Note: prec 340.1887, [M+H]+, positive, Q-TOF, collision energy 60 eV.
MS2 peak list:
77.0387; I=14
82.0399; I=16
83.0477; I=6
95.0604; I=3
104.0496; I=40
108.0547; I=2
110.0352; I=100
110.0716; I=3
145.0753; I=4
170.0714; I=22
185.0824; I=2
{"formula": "C17H21N7O", "smiles": "CC(C(=O)Nc1cnn(C(C)(C)C)c1)n1nnc(-c2ccccc2)n1"}
